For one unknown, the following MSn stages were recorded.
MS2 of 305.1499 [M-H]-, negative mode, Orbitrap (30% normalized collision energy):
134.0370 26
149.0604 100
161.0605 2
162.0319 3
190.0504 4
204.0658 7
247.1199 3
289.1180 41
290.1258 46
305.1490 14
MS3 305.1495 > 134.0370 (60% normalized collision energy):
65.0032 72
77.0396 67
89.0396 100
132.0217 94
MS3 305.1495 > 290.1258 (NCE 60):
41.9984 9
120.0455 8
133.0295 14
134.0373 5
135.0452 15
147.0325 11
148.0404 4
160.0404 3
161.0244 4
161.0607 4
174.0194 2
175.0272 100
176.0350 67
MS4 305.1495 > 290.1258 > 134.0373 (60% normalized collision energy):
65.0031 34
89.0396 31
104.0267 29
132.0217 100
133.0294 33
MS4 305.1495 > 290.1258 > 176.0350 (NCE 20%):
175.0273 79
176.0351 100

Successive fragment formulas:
C16H21N2O4- -(C8H15N2O2)-> C8H6O2-
C16H21N2O4- -(CH3)-> C15H18N2O4- -(C7H12N2O2)-> C8H6O2-
C16H21N2O4- -(CH3)-> C15H18N2O4- -(C6H12NO)-> C9H6NO3-
FORMULA: C16H22N2O4
CLASS: Phenylpropanoids and polyketides > Cinnamic acids and derivatives > Hydroxycinnamic acids and derivatives
SMILES: COc1cc(C=CC(=O)NCCCCNC(C)=O)ccc1O
